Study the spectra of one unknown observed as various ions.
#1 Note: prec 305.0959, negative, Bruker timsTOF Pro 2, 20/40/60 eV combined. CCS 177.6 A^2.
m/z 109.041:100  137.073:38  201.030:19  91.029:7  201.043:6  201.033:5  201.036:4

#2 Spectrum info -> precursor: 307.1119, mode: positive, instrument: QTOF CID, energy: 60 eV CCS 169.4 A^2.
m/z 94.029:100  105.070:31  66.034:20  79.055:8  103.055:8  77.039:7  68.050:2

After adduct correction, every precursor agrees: 306.1032 from 305.0959 as [M-H]-, 306.1046 from 307.1119 as [M+H]+.
formula	C15H18N2O3S
fragments	from the [M+H]+ precursor, 105.070 C8H9+, 103.055 C8H7+, 94.029 C5H4NO+, 79.055 C6H7+, 66.034 C4H4N+
smiles	O=C(NCCS(=O)(=O)CCc1ccccc1)c1ccc[nH]1
